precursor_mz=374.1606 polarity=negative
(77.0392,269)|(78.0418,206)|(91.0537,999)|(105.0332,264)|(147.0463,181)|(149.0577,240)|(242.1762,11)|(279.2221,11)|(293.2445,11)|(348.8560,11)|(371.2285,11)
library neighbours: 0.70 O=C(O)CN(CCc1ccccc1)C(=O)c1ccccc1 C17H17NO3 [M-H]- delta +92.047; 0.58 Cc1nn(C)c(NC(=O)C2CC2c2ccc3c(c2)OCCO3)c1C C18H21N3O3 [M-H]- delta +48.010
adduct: [M-H]-
candidate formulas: C20H25NO6 (-0.8 ppm), C11H27FN5O6P (-1.1 ppm), C13H25N7O4S (-2.7 ppm), C13H25ClF3N5O2 (+8.0 ppm), C11H21F4N7O3 (+9.8 ppm); 76 CHNOPSFCl formulas within 10 ppm
formula: C20H25NO6
smiles: O=C(O)CCN(C(=O)C1CC1c1ccc2c(c1)OCCO2)C1CCOCC1
instrument: Bruker timsTOF Pro 2
collision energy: 60 eV
ccs: 205.9
